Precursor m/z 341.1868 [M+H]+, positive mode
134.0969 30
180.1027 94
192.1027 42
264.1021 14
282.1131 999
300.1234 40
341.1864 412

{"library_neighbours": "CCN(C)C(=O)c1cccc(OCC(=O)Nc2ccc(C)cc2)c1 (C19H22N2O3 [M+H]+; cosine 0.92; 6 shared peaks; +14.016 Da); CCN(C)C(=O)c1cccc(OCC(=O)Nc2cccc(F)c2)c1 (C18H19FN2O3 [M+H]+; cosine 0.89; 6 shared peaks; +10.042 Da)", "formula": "C20H24N2O3", "fragments": "282.1131 C17H16NO3+, 192.1027 C11H14NO2+, 180.1027 C10H14NO2+, 134.0969 C9H12N+", "groups": "amide, benzene ring", "smiles": "CCN(C)C(=O)c1cccc(OCC(=O)Nc2cc(C)cc(C)c2)c1", "instrument": "Bruker timsTOF Pro 2", "collision_energy": "20 eV", "ccs": "183.6"}
